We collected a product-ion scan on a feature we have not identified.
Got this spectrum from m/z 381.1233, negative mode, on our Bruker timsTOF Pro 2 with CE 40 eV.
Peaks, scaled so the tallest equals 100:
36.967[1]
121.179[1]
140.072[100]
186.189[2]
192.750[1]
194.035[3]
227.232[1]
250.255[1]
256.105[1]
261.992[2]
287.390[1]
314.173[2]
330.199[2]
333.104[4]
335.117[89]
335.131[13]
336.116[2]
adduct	[M+HCOO]-
formula	C17H21ClN2O3
smiles	O=C(NC1(CO)CCCC1)c1cc(N2CCCC2=O)ccc1Cl
